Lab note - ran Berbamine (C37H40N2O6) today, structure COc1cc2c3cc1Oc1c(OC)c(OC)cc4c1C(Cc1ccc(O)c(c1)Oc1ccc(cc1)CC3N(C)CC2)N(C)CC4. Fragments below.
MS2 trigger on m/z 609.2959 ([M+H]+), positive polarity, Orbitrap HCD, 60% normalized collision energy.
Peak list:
58.065[15.3%] "C3H8N+"
146.096[17.8%]
160.076[14.2%]
161.084[11.9%]
174.091[100.0%]
175.100[10.4%]
176.107[18.1%]
190.087[15.2%]
199.076[16.9%]
204.102[14.4%]
206.081[12.6%]
286.100[13.9%]
